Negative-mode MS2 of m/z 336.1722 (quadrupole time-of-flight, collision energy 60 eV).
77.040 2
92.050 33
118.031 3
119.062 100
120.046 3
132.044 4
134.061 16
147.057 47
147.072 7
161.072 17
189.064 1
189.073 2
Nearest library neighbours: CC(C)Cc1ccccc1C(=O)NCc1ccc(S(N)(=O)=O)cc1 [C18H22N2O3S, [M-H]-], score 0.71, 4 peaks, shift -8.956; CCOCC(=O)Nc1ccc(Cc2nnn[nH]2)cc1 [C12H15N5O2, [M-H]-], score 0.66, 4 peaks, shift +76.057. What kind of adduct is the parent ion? [M-H]-. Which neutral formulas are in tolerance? C20H23N3O2 (+1.3 ppm), C14H29Cl2N5 (-1.6 ppm), C12H27N5O4S (+3.3 ppm), C15H24ClN7 (+3.9 ppm); 30 CHNOPSFCl formulas within 10 ppm. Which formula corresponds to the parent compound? C20H23N3O2. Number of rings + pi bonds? 11. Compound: N-[(3-acetamidophenyl)methyl]-3-methyl-2-phenylazetidine-1-carboxamide. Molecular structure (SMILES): CC(=O)Nc1cccc(CNC(=O)N2CC(C)C2c2ccccc2)c1.
